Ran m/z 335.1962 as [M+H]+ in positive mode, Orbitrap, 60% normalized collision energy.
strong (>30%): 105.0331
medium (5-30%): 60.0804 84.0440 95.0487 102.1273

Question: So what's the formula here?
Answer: C18H26N2O4
Question: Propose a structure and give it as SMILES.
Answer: CCCN(CCC)C(=O)C(CCC(=O)O)NC(=O)c1ccccc1
Question: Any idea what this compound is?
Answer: proglumide
